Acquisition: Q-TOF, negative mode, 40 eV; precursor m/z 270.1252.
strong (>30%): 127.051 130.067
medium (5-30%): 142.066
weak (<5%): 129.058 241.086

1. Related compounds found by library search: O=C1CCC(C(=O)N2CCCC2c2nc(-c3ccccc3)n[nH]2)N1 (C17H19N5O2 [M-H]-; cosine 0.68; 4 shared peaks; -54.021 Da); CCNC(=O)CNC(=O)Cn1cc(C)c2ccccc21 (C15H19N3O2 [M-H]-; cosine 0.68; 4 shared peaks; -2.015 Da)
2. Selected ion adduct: [M-H]-
3. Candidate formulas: C8H17N9S (-1.1 ppm), C15H17N3O2 (+1.5 ppm), C10H20F3N3S (-1.9 ppm), C12H21ClF3N (+3.7 ppm), C9H19F2N3O4 (-7.0 ppm); 19 CHNOPSFCl formulas within 10 ppm
4. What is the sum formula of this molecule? C15H17N3O2
5. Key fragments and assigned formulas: 241.086 C13H11N3O2-; 142.066 C10H8N-; 130.067 C9H8N-; 129.058 C9H7N-; 127.051 C5H7N2O2-
6. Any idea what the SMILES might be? CCC1NC(=O)N(CCc2cc3ccccc3[nH]2)C1=O
